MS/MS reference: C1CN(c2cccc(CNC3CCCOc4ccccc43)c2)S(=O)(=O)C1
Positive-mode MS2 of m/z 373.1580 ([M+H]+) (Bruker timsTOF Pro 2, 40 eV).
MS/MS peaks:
91.0547 (31, C7H7+), 107.0498 (9, C7H7O+), 118.0660 (5, C8H8N+), 119.0861 (15, C9H11+), 129.0703 (3, C10H9+), 132.0575 (6, C9H8O+), 147.0811 (100, C10H11O+), 210.0590 (55, C10H12NO2S+)
